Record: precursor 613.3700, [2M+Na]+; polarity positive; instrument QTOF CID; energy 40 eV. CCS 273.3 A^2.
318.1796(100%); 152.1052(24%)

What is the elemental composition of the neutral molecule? C15H25N3O3
Top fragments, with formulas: 318.1796 C15H25N3NaO3+; 152.1052 C7H15NNaO+
Write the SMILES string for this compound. CC(C)(C)c1cc(NC(=O)NC2CCCCC2CO)no1
